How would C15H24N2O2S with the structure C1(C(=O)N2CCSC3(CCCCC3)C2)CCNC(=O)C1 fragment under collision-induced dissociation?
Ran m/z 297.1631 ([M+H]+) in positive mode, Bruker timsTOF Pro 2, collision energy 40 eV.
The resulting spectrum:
95.0858 43
98.0604 42
112.1122 13
121.0647 14
126.0553 100
138.0667 12
186.0587 16
203.0851 11
CCS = 173.9
